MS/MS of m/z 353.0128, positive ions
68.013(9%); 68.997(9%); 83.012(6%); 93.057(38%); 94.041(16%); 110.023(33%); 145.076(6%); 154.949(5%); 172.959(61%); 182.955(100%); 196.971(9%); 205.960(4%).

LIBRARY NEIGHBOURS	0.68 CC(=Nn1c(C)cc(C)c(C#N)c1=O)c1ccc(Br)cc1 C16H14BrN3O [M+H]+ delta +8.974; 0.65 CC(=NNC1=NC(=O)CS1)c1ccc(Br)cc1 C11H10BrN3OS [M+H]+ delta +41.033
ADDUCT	[M+H]+
NEUTRAL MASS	352.0059
FORMULA	C14H13BrN2O4
FRAGMENTS	154.949 C6H4Br+, 110.023 C5H4NO2+
SMILES	c1c(Br)cccc1-n1nc(C(=O)OCC)c(OC)cc1=O
INSTRUMENT	Orbitrap ID-X
COLLISION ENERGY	60% (normalized)
